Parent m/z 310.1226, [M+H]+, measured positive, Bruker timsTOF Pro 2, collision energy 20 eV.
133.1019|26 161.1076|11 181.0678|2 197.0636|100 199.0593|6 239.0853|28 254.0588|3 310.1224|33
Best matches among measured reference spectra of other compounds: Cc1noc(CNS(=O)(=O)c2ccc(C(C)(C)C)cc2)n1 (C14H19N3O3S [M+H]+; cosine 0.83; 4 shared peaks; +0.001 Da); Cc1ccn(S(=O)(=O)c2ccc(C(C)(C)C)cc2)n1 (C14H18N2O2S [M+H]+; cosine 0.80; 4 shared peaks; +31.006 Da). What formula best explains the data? C14H19N3O3S. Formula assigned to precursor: C14H20N3O3S+. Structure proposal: CCc1nonc1NS(=O)(=O)c1ccc(C(C)(C)C)cc1.
